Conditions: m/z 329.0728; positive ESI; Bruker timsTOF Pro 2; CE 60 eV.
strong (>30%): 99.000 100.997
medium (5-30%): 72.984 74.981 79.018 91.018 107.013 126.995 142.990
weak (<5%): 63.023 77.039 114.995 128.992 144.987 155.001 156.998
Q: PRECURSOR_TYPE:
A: [M+H]+
Q: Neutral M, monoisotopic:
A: 328.0648
Q: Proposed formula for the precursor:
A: C14H18ClN2O3S+
Q: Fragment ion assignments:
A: 126.995 C6H4ClO+; 99.000 C5H4Cl+; 91.018 C6H3O+
Q: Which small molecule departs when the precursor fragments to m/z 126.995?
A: C8H14N2O2S
Q: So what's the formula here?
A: C14H17ClN2O3S
Q: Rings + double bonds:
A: 7
Q: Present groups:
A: benzene ring; pyrazole; aryl chloride
Q: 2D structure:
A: CCCOc1cc(S(=O)(=O)n2nc(C)cc2C)ccc1Cl
Q: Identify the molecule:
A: 1-(4-chloro-3-propoxybenzenesulfonyl)-3,5-dimethyl-1H-pyrazole
